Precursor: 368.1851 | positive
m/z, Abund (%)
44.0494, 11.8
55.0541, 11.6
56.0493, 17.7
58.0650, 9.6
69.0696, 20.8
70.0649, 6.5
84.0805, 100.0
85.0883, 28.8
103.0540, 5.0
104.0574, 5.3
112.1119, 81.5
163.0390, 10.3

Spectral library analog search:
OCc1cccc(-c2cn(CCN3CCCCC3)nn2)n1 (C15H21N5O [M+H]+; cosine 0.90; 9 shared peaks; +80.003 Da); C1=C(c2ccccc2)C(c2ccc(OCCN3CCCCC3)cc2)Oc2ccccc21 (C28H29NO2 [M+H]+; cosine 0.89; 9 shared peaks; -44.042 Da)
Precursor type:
[M+H]+
Candidate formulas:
C22H25NO4 (-1.5 ppm), C15H22F5N5 (-4.7 ppm), C15H30NO7P (+5.0 ppm); 30 CHNOPSFCl formulas within 5 ppm
What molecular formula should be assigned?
C22H25NO4
How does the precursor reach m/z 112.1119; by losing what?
C15H12O4
Compound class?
Benzophenones
Annotated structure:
COC(=O)c1ccccc1C(=O)c1ccc(OCCN2CCCCC2)cc1
Structure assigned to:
Pitofenone
Instrument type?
Orbitrap ID-X
Energy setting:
NCE 60
